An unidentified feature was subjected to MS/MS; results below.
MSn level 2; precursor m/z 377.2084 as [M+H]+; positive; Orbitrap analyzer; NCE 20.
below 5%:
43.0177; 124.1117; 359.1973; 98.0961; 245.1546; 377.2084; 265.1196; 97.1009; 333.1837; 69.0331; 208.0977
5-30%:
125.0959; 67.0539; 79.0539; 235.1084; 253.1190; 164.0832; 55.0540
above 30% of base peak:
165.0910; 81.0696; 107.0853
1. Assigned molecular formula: C20H28N2O5
2. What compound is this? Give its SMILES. O1CC2(CC(NC(=O)C(=O)NCCc3ccc(OC)c(OC)c3)C2)CC1C
